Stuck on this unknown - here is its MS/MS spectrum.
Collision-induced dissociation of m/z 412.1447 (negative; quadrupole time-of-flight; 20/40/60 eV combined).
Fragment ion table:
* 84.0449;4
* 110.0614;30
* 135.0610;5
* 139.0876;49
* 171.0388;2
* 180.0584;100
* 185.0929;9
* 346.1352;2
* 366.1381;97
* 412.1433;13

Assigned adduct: [M+HCOO]-. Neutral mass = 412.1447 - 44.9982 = 367.1465 Da.
Formula: C18H23ClFN3O2, +0.6 ppm, RDBE 8 (one of 75 candidates at 10 ppm).
My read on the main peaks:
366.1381 C18H22ClFN3O2-, loss of formic acid from the adduct (CH2O2)
180.0584 C10H11ClN-, loss of C9H13FN2O4
139.0876 C7H11N2O-, loss of C12H13ClFNO3
135.0610 C9H8F-, loss of C10H16ClN3O4
110.0614 C6H8NO-, loss of C13H16ClFN2O3
84.0449 C4H6NO-, loss of C15H18ClFN2O3
Conclusion: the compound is CC(C)(CNC(=O)N1CC(NC(=O)C2CC2)C1)c1cccc(Cl)c1F, formula C18H23ClFN3O2.
